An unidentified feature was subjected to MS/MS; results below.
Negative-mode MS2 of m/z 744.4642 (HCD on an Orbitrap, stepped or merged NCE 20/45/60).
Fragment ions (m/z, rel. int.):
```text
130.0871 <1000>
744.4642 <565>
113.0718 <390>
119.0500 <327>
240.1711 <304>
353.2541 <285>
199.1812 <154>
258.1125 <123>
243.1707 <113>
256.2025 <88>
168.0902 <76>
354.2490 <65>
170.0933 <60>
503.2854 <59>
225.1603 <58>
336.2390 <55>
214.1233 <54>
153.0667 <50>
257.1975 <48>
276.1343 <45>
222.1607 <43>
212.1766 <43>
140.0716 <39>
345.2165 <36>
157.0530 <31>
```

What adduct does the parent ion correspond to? [M-H]-
Exact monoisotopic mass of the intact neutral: 745.4738
Which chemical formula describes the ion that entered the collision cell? C38H62N7O8-
Annotate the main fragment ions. 240.1711 C12H22N3O2-; 199.1812 C11H23N2O-; 130.0871 C6H12NO2-; 119.0500 C8H7O-; 113.0718 C5H9N2O-
Any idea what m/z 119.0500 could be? C8H7O-
Loss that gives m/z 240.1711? C26H40N4O6
Which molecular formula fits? C38H63N7O8
How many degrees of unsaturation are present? 11
What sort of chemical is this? Carboxylic acids and derivatives / Amino acids, peptides, and analogues
What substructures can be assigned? carboxylic acid; amide; phenol; primary amine; benzene ring; pyrrolidine
Name: Neuromedin N
Canonical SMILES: CCC(C)C(NC(=O)C(Cc1ccc(O)cc1)NC(=O)C1CCCN1C(=O)C(NC(=O)C(N)CCCCN)C(C)CC)C(=O)NC(CC(C)C)C(=O)O
